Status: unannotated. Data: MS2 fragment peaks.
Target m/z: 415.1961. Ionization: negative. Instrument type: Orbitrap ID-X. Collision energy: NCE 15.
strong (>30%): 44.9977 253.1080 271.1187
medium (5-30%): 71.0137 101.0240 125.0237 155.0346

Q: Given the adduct [M+HCOO]-, what is the neutral mass? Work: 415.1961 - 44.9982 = 370.1979 Da.
My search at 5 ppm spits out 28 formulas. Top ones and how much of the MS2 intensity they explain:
C19H30O7 -3.4 ppm, 100%
C14H27N8O2P -4.2 ppm, 100%
C13H28F2N6O2S +4.4 ppm, 100%
Candidate C19H30O7 preferred (-3.4 ppm, RDBE 5); candidates such as C14H27N8O2P achieve the same coverage only with more heteroatom kinds.
Given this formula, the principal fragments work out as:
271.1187 C13H19O6-, loss of C7H12O3
253.1080 C13H17O5-, loss of C7H14O4
155.0346 C7H7O4-, loss of C13H24O5
101.0240 C4H5O3-, loss of C16H26O6
44.9977 CHO2-, loss of C19H30O7
ID: OC1OC(C2COC3(CCCCC3)O2)C2OC3(CCCCC3)OC2C1O  FORMULA: C19H30O7
